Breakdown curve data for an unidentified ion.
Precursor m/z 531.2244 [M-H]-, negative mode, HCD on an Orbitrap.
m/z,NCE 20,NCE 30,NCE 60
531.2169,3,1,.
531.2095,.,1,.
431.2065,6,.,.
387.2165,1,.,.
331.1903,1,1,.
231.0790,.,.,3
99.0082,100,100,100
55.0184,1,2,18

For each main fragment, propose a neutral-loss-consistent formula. 99.0082 C4H3O3-; 55.0184 C3H3O-
Formula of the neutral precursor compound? C28H36O10
Class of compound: Lipids and lipid-like molecules > Prenol lipids > Terpene lactones
Assigned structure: C=C1CCC2C(C)(COC(=O)CCC(=O)O)C(OC(=O)CCC(=O)O)CCC2(C)C1C=CC1=CCOC1=O
Which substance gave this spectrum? Dehydroandrographolide succinate
